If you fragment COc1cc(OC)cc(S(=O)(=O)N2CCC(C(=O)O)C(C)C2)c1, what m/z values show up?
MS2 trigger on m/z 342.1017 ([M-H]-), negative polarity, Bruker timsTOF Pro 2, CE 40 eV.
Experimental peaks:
63.9638:3[O2S-] 122.0373:18[C7H6O2-] 137.0601:51[C8H9O2-] 139.0394:11 153.0546:6 162.0586:20[C6H12NO2S-] 187.0062:5[C7H7O4S-] 201.0218:100[C8H9O4S-] 216.0343:15[C8H10NO4S-] 268.0654:6[C12H14NO4S-] 298.1124:17[C14H20NO4S-] 342.1033:3[C15H20NO6S-]
